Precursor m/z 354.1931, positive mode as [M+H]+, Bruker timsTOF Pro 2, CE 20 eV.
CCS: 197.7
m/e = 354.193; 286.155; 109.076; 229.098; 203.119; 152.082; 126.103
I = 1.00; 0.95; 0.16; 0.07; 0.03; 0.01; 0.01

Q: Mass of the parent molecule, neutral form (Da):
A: 353.1852
Q: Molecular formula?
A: C19H23N5O2
Q: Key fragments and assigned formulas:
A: 286.155 C16H20N3O2+, 229.098 C13H13N2O2+, 203.119 C12H15N2O+, 109.076 C6H9N2+
Q: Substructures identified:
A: amide; benzene ring; pyrazole
Q: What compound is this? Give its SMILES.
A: CC(C)c1cccc(-n2cc(O)c(C(=O)NCCCn3cccn3)n2)c1
